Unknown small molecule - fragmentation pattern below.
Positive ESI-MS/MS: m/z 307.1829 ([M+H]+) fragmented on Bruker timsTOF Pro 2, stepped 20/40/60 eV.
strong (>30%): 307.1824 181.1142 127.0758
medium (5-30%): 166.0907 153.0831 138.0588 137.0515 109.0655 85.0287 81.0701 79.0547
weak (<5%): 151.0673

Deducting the [M+H]+ adduct from the precursor gives 307.1829 - 1.0073 = 306.1756 Da.
Filtering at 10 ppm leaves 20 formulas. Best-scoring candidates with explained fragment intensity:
C15H28FO3P -1.3 ppm, 61%
C18H27O2P +2.5 ppm, 61%
C17H23FN2O2 +4.1 ppm, 98%
C14H27FN2O2S -6.9 ppm, 59%
C15H31O2PS -8.5 ppm, 61%
Given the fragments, C17H23FN2O2 is the most plausible formula (+4.1 ppm; RDBE 7).
Which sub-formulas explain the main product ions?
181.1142 C10H14FN2+, loss of C7H10O2
166.0907 C9H11FN2+, loss of C8H13O2
127.0758 C7H11O2+, loss of C10H13FN2
85.0287 C4H5O2+, loss of C13H19FN2
81.0701 C6H9+, loss of C11H15FN2O2
Fragment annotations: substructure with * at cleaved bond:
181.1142 *N1CCCN(C)c2ccc(F)cc21
166.0907 *N1CCCN(*)c2cc(F)ccc21
127.0758 *C(=O)CCC1CCCO1
Output: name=1-(8-fluoro-5-methyl-2,3,4,5-tetrahydro-1H-1,5-benzodiazepin-1-yl)-3-(oxolan-2-yl)propan-1-one; formula=C17H23FN2O2; smiles=CN1CCCN(C(=O)CCC2CCCO2)c2cc(F)ccc21
